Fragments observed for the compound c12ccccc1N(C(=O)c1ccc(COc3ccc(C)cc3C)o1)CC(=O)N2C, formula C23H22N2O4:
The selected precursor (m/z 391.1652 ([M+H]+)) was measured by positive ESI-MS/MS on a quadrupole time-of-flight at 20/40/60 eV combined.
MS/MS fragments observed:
strong (>30%): 229.087 241.098 269.093 391.167
medium (5-30%): 133.077 135.082 158.074 159.076 161.072 185.106 213.103 215.108 257.093
